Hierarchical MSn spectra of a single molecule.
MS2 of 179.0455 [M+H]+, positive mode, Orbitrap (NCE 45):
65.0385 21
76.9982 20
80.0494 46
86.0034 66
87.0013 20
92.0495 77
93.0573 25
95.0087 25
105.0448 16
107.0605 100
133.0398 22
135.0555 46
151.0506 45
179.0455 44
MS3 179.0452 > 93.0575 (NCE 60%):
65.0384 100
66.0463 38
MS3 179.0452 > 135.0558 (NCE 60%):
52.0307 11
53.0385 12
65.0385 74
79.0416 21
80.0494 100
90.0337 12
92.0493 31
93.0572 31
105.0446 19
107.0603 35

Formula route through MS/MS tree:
C8H7N2O3+ -(CO2)-> C7H7N2O+
1. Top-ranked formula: C8H6N2O3
2. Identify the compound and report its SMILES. O=C(O)c1ccc2[nH]c(=O)[nH]c2c1
